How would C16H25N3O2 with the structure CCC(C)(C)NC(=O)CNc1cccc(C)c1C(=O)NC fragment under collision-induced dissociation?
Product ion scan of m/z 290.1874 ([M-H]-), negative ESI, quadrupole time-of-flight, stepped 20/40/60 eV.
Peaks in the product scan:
91.056 5 C7H7-
106.066 3 C7H8N-
116.050 2 C8H6N-
118.066 4 C8H8N-
146.061 100 C9H8NO-
173.073 3 C10H9N2O-
233.166 21 C14H21N2O-
290.188 60 C16H24N3O2-
